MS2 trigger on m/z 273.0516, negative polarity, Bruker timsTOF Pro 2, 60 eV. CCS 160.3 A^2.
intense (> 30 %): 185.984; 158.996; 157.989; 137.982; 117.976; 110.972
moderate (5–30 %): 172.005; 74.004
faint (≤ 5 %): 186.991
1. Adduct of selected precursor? [M-H]-
2. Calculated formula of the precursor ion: C11H11F2N2O2S-
3. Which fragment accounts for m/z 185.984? C7H2F2NOS-
4. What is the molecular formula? C11H12F2N2O2S
5. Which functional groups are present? amide; thioether; benzene ring; aryl fluoride
6. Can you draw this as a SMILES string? CC(=O)NCC(=O)Nc1cc(F)c(SC)c(F)c1
